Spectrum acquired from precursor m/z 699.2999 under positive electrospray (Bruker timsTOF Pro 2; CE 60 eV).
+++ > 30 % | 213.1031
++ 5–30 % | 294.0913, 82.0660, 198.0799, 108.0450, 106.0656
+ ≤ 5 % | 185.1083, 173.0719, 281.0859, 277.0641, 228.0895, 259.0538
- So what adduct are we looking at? [2M+H]+
- Proposed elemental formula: C17H23N3O3S
- DBE: 8
- Functional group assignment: amide, sulfonamide, benzene ring
- Annotated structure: Cc1ccc(NC(=O)c2[nH]ccc2C)cc1S(=O)(=O)NC(C)(C)C
